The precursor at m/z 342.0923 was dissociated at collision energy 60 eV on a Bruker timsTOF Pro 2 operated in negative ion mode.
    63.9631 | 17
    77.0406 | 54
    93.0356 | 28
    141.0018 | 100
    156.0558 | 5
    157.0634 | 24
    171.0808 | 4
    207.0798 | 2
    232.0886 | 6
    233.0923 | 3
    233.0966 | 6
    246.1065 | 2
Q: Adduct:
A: [M-H]-
Q: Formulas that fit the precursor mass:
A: C11H16F3N3O6 (+1.3 ppm), C17H17N3O3S (+1.5 ppm), C7H18ClF4N7S (+7.8 ppm), C13H19ClN5O2P (+9.0 ppm); 78 CHNOPSFCl formulas within 10 ppm
Q: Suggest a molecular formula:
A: C17H17N3O3S
Q: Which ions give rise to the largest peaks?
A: 156.0558 C9H6N3-, 141.0018 C6H5O2S-, 77.0406 C6H5-, 63.9631 O2S-
Q: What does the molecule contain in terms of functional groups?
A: aniline nitrogen; sulfonamide; benzene ring; imidazole
Q: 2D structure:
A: c1cc(NS(=O)(=O)c2ccccc2)cc2nc(C3CCCO3)[nH]c12
